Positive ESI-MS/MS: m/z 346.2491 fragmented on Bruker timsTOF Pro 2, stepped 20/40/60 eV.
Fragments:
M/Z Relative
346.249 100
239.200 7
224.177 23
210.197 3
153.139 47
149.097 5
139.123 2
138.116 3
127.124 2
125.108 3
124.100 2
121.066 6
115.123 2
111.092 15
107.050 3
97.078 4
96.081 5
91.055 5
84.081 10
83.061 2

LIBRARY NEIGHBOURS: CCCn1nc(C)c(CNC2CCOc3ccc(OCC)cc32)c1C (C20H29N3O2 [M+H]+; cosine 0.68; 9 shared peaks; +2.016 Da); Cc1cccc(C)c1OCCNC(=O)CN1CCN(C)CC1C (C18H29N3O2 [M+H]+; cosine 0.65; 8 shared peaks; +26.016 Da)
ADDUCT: [M+H]+
NEUTRAL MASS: 345.2416
FORMULA: C20H31N3O2
FRAGMENTS: 224.177 C12H22N3O+, 153.139 C9H17N2+, 149.097 C10H13O+, 121.066 C8H9O+, 111.092 C6H11N2+, 96.081 C6H10N+, 91.055 C7H7+, 84.081 C5H10N+
SMILES: C(CC)(Oc1ccccc1C)C(=O)N1CC(N2CCN(CC)CC2)C1
